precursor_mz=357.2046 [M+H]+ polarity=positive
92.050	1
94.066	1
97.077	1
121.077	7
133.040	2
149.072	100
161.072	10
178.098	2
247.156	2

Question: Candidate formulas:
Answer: C15H33FN2O2S2 (+1.6 ppm), C18H24N6O2 (+3.5 ppm), C13H25ClN10 (+5.9 ppm), C13H22F2N10 (-6.7 ppm), C12H29FN6O3S (-9.2 ppm); 48 CHNOPSFCl formulas within 10 ppm
Question: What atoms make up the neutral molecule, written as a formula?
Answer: C18H24N6O2
Question: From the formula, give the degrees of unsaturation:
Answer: 10
Question: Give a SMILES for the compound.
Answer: N1(C)CCN(C(=O)c2cnccc2N(C)C)CC1c1nc(C2CC2)no1
Question: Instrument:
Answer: Bruker timsTOF Pro 2
Question: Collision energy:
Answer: 40 eV
Question: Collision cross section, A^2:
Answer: 184.1
